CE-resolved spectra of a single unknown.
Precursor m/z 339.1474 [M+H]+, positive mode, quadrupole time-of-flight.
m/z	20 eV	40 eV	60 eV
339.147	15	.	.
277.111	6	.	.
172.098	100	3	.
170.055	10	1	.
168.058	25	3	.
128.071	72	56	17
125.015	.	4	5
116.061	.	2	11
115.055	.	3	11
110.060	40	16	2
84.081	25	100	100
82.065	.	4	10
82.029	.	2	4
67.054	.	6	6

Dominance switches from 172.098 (C8H14NO3+) to 84.081 (C5H10N+) across the collision energy range.
For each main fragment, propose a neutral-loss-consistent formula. 172.098 C8H14NO3+; 168.058 C9H11ClN+; 128.071 C6H10NO2+; 116.061 C9H8+; 115.055 C9H7+; 110.060 C6H8NO+; 84.081 C5H10N+. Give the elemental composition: C17H23ClN2O3. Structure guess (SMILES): O=C(NC1CC1c1cccc(Cl)c1)N1CCCC(OCCO)C1.
